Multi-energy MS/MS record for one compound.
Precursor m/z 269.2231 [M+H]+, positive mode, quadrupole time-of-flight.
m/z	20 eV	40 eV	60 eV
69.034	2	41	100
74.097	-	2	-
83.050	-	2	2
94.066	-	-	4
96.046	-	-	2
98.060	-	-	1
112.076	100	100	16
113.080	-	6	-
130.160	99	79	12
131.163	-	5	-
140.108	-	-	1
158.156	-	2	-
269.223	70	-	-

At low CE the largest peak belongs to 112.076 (C6H10NO+); by high CE, 69.034 (C4H5O+) is largest.
- Formula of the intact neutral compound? C15H28N2O2
- Give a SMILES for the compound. CCCCN(CCCC)C(=O)C1CC(C)CC(=O)N1
